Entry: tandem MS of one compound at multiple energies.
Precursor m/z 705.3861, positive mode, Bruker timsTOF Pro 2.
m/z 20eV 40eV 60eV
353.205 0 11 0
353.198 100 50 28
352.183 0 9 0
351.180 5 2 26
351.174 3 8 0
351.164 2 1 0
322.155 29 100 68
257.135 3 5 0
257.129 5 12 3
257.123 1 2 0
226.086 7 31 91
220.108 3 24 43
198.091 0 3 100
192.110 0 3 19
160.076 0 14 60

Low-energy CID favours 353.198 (C20H25N4O2+), whereas high-energy CID favours 198.091 (C13H12NO+).
{"adduct": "[2M+H]+", "fragments": "353.198 C20H25N4O2+, 351.180 C20H23N4O2+, 322.155 C19H20N3O2+, 257.129 C15H17N2O2+, 226.086 C14H12NO2+, 220.108 C11H14N3O2+, 198.091 C13H12NO+, 160.076 C10H10NO+", "formula": "C20H24N4O2", "smiles": "Cc1c(C2C(C(=O)N3CCCc4ccccc43)CC(=O)N2C)cnn1C"}
